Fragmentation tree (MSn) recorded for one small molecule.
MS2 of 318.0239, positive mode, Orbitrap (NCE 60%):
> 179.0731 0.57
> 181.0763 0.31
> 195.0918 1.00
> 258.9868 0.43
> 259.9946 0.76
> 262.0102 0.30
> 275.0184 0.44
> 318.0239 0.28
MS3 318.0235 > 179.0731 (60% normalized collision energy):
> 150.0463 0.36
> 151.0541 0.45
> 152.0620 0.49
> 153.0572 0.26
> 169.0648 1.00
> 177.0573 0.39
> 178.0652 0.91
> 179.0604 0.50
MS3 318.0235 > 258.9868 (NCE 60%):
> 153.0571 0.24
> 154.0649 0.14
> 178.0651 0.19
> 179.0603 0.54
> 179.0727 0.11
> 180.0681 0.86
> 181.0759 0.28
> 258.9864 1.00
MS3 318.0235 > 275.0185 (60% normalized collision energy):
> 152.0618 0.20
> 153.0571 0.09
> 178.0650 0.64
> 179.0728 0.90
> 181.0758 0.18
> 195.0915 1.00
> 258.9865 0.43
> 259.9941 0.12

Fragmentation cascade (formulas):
C14H13BrN3O+ -(CH4BrN2O)-> C13H9N+
C14H13BrN3O+ -(C2H5NO)-> C12H8BrN2+
C14H13BrN3O+ -(CHNO)-> C13H12BrN2+
Adduct: [M+H]+
Formula: C14H12BrN3O
Smiles: Nc1ncc(Br)cc1-c1ccc2c(c1)CCNC2=O
